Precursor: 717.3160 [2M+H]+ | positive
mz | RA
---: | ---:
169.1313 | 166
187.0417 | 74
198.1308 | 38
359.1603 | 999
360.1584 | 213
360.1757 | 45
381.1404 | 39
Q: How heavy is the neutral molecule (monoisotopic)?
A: 358.1529
Q: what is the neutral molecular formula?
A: C19H22N2O5
Q: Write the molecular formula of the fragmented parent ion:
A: C38H45N4O10+
Q: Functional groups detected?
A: amide, lactam, benzene ring
Q: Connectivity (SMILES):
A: CCCN1CCCN(C(=O)COc2ccc3ccc(=O)oc3c2)CC1=O
Q: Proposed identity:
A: 4-{2-[(2-oxo-2H-chromen-7-yl)oxy]acetyl}-1-propyl-1,4-diazepan-2-one
Q: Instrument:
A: Bruker timsTOF Pro 2
Q: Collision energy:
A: 40 eV
Q: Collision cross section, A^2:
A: 245.2
